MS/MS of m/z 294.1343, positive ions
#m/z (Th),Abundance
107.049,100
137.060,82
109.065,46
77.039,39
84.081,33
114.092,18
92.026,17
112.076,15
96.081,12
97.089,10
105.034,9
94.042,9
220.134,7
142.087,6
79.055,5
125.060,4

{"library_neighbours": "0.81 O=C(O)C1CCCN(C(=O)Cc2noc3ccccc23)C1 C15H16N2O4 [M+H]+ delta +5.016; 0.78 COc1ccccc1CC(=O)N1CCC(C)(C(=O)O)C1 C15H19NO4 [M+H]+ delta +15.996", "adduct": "[M+H]+", "candidate_formulas": "C15H19NO5 (+2.4 ppm), C9H20N5O4P (+5.9 ppm), C16H20FNOS (+7.0 ppm); 23 CHNOPSFCl formulas within 10 ppm", "formula": "C15H19NO5", "fragments": "137.060 C8H9O2+; 109.065 C7H9O+; 107.049 C7H7O+", "name": "1-[2-(3-methoxyphenoxy)acetyl]-2-methylpyrrolidine-2-carboxylic acid", "smiles": "N1(C(=O)COc2cccc(OC)c2)CCCC1(C)C(=O)O", "instrument": "Bruker timsTOF Pro 2", "collision_energy": "40 eV", "ccs": "170.6"}
